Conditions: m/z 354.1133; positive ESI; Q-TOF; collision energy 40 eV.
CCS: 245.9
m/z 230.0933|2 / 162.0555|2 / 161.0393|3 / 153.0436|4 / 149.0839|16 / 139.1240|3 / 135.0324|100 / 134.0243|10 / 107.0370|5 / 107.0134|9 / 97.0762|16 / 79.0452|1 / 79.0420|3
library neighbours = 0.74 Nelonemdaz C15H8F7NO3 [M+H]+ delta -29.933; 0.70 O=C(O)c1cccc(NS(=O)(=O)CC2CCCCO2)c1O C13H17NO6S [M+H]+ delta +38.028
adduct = [M+H]+
formula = C15H19N3O5S
fragments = 149.0839 C9H11NO+; 135.0324 C7H5NO2+; 97.0762 C5H9N2+
smiles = Cc1cnn(C)c1S(=O)(=O)Nc1cccc(C(=O)O)c1OC(C)C
